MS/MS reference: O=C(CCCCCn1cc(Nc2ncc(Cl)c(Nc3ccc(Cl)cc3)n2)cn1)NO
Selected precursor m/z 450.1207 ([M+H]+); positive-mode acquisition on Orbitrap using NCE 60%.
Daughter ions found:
53.0023   0.05
69.0699   0.33
80.0495   0.06
135.0917   0.06
203.0246   0.07
212.9984   0.25
224.9985   0.11
237.9937   0.17
239.0019   0.04
255.0202   0.18
267.0203   1.00
279.0204   0.08
294.0313   0.20
304.0156   0.06
306.0311   0.05
321.0417   0.07
